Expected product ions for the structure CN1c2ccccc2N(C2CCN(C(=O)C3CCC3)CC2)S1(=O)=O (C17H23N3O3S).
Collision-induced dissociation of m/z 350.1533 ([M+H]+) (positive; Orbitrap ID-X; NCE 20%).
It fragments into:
# peak_mz	rel. int.	annotation
55.0539	14	C4H7+
82.0647	16	C5H8N+
83.0487	7	C5H7O+
84.0804	33	C5H10N+
119.0600	5	C7H7N2+
159.0913	14	C10H11N2+
161.1070	4	C10H13N2+
164.1067	8	C10H14NO+
166.1223	32	C10H16NO+
175.1227	13	C11H15N2+
187.1226	100	C12H15N2+
204.1494	9	C12H18N3+
268.1115	82	C12H18N3O2S+
286.1916	19	C17H24N3O+
350.1531	91	C17H24N3O3S+
